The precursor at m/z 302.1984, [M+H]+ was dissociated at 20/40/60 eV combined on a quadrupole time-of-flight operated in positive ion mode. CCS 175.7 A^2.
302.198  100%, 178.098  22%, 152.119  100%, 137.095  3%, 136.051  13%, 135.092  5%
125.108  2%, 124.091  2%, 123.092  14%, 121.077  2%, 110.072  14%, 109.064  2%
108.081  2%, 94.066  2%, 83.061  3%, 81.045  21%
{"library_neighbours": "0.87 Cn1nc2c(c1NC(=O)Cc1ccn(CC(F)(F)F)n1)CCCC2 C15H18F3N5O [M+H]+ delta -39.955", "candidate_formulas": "C13H24FN5O2 (-0.9 ppm), C16H23N5O (+2.9 ppm), C10H25F2N5O3 (-4.7 ppm), C15H27NO5 (+7.3 ppm); 10 CHNOPSFCl formulas within 10 ppm", "formula": "C16H23N5O", "precursor_ion": "C16H24N5O+", "smiles": "C(C(=O)Nc1c2c(nn1C)CCCC2)c1ccn(C(C)C)n1", "name": "N-(2-methyl-4,5,6,7-tetrahydro-2H-indazol-3-yl)-2-[1-(propan-2-yl)-1H-pyrazol-3-yl]acetamide"}
